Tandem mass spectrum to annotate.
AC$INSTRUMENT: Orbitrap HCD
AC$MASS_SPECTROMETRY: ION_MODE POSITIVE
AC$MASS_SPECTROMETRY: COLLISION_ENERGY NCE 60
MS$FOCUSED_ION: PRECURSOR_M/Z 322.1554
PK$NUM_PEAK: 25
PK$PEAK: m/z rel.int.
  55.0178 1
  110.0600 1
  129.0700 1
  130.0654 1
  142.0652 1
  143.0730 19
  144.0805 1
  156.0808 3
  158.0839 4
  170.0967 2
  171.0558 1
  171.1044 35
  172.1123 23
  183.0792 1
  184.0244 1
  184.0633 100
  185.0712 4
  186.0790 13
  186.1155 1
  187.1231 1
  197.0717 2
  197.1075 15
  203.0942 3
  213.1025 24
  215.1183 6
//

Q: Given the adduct [M+H]+, what is the neutral mass? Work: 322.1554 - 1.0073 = 321.1481 Da.
Against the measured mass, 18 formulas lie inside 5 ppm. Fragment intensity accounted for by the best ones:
C10H21FN7O2P +0.9 ppm, 99%
C19H19N3O2 +1.2 ppm, 99%
C16H20FN3O3 -2.3 ppm, 99%
C9H17F2N9O2 +2.5 ppm, 99%
Coverage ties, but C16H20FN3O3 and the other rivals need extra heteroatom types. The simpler C19H19N3O2 is right (+1.2 ppm; RDBE 12).
My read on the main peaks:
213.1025 C13H13N2O+, loss of C6H7NO
197.1075 C13H13N2+, loss of C6H7NO2
186.0790 C11H10N2O+, loss of C8H10NO
184.0633 C11H8N2O+, loss of C8H12NO
172.1123 C12H14N+, loss of C7H6N2O2
171.1044 C12H13N+, loss of C7H7N2O2
143.0730 C10H9N+, loss of C9H11N2O2
Fragment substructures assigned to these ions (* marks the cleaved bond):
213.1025 *NC(=O)c1cc(CCC)nc2ccccc12
186.0790 *Cc1cc(C(=O)N*)c2ccccc2n1
184.0633 *Cc1cc(C(=O)N*)c2ccccc2n1
172.1123 *c1cc(CCC)nc2ccccc12
This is N'-[(5-methyl-2-furyl)methylene]-2-propyl-4-quinolinecarbohydrazide (C19H19N3O2): CCCc1cc(C(=O)NN=Cc2ccc(C)o2)c2ccccc2n1
